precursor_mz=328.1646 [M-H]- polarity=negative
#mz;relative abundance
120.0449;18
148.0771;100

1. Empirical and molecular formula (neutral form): C18H23N3O3
2. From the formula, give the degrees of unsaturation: 9
3. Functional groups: amide, phenol, benzene ring
4. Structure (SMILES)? CCCc1noc(CCCC(=O)N2CCCc3cccc(O)c32)n1
5. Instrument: Bruker timsTOF Pro 2
6. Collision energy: 40 eV
7. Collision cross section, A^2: 277.7
